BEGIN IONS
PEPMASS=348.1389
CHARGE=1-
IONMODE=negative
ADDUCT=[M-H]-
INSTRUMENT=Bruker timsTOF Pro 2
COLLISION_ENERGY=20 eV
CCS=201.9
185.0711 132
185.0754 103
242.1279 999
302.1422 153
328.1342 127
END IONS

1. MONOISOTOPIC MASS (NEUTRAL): 349.1460
2. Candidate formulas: C17H23N3O3S (+0.5 ppm), C11H25F2N3O5S (-6.1 ppm), C14H24ClF4NO2 (+8.6 ppm); 60 CHNOPSFCl formulas within 10 ppm
3. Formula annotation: C17H23N3O3S
4. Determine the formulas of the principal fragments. 242.1279 C14H16N3O-, 185.0711 C11H9N2O-
5. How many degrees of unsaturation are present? 8
6. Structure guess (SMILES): Cc1cccc2[nH]c(CCC(=O)N(CCS(C)(=O)=O)C3CC3)nc12
7. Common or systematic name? N-cyclopropyl-N-(2-methanesulfonylethyl)-3-(4-methyl-1H-1,3-benzodiazol-2-yl)propanamide
